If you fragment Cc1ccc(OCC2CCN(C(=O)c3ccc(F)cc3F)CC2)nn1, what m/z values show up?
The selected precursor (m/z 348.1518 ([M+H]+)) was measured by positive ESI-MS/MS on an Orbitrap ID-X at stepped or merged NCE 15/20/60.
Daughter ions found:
111.0549	50
141.0143	999
238.1039	868
348.1544	44
